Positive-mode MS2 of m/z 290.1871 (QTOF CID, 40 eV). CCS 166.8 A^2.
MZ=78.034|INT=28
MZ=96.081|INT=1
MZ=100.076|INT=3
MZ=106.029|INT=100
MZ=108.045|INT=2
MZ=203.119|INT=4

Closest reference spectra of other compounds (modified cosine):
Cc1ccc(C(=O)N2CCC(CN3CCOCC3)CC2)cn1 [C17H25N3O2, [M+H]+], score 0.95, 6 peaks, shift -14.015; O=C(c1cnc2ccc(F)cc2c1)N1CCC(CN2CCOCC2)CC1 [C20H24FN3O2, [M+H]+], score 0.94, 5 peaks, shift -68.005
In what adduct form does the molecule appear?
[M+H]+
Formulas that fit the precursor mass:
C13H24FN3O3 (-1.2 ppm), C16H23N3O2 (+2.8 ppm), C15H28ClNO2 (-3.6 ppm); 10 CHNOPSFCl formulas within 10 ppm
Formula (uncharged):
C16H23N3O2
Assign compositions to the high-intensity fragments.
203.119 C12H15N2O+; 106.029 C6H4NO+; 78.034 C5H4N+
Elucidated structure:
O=C(c1cccnc1)N1CCC(CN2CCOCC2)CC1
